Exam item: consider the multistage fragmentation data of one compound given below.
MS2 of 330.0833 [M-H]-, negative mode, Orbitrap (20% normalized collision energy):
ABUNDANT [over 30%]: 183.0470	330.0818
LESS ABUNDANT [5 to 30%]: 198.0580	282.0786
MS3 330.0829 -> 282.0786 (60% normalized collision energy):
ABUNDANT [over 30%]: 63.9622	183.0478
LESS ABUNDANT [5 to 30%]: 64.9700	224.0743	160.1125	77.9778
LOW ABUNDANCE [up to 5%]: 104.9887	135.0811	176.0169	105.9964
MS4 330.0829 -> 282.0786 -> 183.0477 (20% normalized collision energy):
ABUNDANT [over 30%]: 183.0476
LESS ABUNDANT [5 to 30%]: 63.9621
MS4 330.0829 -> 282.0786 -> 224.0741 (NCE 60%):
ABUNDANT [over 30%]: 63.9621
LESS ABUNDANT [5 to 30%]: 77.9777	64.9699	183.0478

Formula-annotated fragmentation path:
C14H20NO4S2- -(CH4S)-> C13H16NO4S- -(C4H5NO2)-> C9H11O2S-
C14H20NO4S2- -(CH4S)-> C13H16NO4S- -(C2H2O2)-> C11H14NO2S-
Formula: C14H21NO4S2
Smiles: CSCCC(NS(=O)(=O)c1ccc(C(C)C)cc1)C(=O)O
